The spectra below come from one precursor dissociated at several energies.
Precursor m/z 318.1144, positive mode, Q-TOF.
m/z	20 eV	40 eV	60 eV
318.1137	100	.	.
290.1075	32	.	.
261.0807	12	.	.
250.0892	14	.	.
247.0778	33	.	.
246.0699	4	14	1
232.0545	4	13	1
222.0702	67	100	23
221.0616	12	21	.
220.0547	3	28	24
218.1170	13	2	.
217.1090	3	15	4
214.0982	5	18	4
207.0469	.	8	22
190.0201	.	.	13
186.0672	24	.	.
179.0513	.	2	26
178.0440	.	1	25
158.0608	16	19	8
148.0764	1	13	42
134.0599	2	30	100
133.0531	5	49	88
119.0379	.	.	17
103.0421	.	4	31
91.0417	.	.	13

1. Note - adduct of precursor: [M+H]+
2. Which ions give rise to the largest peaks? 232.0545 C11H10N3OS+; 222.0702 C10H12N3OS+; 220.0547 C10H10N3OS+; 186.0672 C10H8N3O+; 178.0440 C8H8N3S+
3. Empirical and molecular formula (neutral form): C13H15N7OS
4. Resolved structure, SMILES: COc1ccc(-c2nnc(SCc3nnn(C)n3)n2C)cc1
